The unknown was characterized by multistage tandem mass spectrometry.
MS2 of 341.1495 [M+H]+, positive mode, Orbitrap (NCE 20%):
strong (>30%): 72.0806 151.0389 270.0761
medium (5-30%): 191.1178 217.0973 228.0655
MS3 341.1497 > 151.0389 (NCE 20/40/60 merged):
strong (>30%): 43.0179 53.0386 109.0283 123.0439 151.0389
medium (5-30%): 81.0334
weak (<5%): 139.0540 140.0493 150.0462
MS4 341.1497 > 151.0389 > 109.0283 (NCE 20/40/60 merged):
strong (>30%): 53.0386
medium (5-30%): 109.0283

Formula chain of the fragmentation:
C19H21N2O4+ -(C11H14N2O)-> C8H7O3+ -(C2H2O)-> C6H5O2+
formula	C19H20N2O4
smiles	Cc1cc(=O)oc(C)c1C(=O)Nc1ccccc1C(=O)N1CCCC1
name	4,6-dimethyl-2-oxo-N-[2-(1-pyrrolidinylcarbonyl)phenyl]-2H-pyran-5-carboxamide
